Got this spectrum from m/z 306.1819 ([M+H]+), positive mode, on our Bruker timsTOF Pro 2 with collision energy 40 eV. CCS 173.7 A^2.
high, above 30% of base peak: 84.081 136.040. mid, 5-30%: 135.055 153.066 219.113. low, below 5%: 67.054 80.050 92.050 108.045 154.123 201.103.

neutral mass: 305.1739
precursor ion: C16H24N3O3+
fragments: 219.113 C12H15N2O2+; 153.066 C7H9N2O2+; 136.040 C7H6NO2+; 135.055 C7H7N2O+; 84.081 C5H10N+
formula: C16H23N3O3
rdbe: 7
groups: amide, alcohol, tertiary amine, pyridine, pyrrolidine
smiles: c1c(C)[nH]cc(C(=O)NC2CCCC2N2CCC(O)C2)c1=O
name: N-[(1R,2S)-2-(3-hydroxypyrrolidin-1-yl)cyclopentyl]-6-methyl-4-oxo-1,4-dihydropyridine-3-carboxamide
